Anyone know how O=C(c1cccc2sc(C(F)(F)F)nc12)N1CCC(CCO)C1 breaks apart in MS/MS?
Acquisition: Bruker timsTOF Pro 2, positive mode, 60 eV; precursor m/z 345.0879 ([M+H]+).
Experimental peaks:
201.994 100 C8H3F3NS+
229.993 62
132.999 50 C7H3NS+
106.995 17
181.987 2 C8H2F2NS+
